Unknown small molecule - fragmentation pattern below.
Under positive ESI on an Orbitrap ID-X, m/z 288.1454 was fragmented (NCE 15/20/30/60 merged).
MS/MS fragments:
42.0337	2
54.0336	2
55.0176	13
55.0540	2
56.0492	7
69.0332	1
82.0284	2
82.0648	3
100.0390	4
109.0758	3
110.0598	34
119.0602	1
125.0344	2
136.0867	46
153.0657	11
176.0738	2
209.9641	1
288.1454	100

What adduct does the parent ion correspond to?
[M+H]+
Which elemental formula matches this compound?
C14H17N5O2
Can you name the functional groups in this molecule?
aniline nitrogen; pyrimidine
In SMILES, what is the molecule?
c1(CNc2ncnc3c2CCC3)cn(CC)c(=O)[nH]c1=O
